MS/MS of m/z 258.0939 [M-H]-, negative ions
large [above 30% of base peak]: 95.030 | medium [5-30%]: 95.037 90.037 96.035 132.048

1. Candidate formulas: C15H14FNO2 (+1.2 ppm), C8H14FN7S (-1.4 ppm), C10H17F4NS (-2.3 ppm), C10H14F5NO (+6.3 ppm), C8H11F2N7O (+7.2 ppm); 18 CHNOPSFCl formulas within 10 ppm
2. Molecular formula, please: C15H14FNO2
3. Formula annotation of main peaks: 95.030 C6H4F-
4. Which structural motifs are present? amide, methoxy, benzene ring, aryl fluoride
5. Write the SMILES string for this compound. COCc1cccc(NC(=O)c2ccc(F)cc2)c1
6. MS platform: Bruker timsTOF Pro 2
7. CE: 60 eV
8. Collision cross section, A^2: 162.0
